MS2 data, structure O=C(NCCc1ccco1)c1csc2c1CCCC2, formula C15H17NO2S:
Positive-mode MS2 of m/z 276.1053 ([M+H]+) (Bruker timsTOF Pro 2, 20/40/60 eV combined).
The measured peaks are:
67.0547 18
95.0495 91
97.0110 47
137.0425 14
139.0581 49
165.0374 100
182.0641 71
276.1056 9
CCS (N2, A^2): 161.8
